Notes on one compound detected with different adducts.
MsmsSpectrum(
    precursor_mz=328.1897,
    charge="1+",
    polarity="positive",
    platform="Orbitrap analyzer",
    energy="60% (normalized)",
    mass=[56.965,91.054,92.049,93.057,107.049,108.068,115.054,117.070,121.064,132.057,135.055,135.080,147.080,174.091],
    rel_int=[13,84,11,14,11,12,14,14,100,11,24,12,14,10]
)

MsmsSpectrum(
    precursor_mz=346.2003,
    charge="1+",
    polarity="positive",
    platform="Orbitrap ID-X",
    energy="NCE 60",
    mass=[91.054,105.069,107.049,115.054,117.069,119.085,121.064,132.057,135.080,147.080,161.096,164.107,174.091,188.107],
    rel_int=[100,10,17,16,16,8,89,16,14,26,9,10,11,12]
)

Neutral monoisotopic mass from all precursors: 345.1930 from 328.1897 as [M+H-H2O]+, 345.1930 from 346.2003 as [M+H]+.
1. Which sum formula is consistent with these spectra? C20H27NO4
2. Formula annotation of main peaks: from the [M+H]+ precursor, 147.080 C10H11O+; 121.064 C8H9O+; 115.054 C9H7+; 107.049 C7H7O+; 91.054 C7H7+
3. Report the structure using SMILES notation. COc1ccc(C(O)C(C)NC(C)C(O)c2ccc(OC)cc2)cc1
